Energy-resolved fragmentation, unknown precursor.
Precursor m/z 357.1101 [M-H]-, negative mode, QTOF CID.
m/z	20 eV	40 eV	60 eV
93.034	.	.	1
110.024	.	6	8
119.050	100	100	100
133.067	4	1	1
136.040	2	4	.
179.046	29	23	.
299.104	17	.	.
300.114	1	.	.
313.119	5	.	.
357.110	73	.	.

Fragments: 299.104 C16H15N2O4-, 179.046 C8H7N2O3-, 119.050 C8H7O-
Formula: C18H18N2O6
Smiles: c1(C(C)NC(=O)c2ccc3c(n2)OCCO3)ccc(OCC(=O)O)cc1
